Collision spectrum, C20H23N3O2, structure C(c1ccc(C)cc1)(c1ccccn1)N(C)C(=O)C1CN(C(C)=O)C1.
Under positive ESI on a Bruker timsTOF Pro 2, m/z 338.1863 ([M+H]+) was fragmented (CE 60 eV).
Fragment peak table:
166.0656 3 C12H8N+
167.0737 100 C12H9N+
180.0814 3 C13H10N+
181.0889 6 C13H11N+
182.0968 7 C13H12N+
